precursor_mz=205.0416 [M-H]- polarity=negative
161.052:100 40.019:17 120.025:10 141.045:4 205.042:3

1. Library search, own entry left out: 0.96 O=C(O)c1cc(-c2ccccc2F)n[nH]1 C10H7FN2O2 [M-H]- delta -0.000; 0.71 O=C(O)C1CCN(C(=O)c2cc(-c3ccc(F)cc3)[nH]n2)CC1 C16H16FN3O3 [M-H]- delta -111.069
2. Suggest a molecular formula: C10H7FN2O2
3. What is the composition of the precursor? C10H6FN2O2-
4. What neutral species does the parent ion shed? CO2 (carbon dioxide) to 161.052
5. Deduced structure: c1cc(-c2cc(C(=O)O)[nH]n2)ccc1F
6. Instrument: Orbitrap ID-X
7. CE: 20% (normalized)
